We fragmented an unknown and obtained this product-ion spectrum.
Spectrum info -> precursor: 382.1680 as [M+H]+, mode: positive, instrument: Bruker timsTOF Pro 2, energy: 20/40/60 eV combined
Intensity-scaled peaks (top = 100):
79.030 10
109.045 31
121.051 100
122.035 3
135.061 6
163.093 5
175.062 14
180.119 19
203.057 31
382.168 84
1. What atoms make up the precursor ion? C20H21FN5O2+
2. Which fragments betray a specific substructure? 109.045 = fluorobenzyl
3. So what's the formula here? C20H20FN5O2
4. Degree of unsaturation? 13
5. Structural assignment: O=C(CCc1nc(-c2ncccn2)no1)N1CCCC1Cc1ccc(F)cc1
6. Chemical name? 1-{2-[(4-fluorophenyl)methyl]pyrrolidin-1-yl}-3-[3-(pyrimidin-2-yl)-1,2,4-oxadiazol-5-yl]propan-1-one
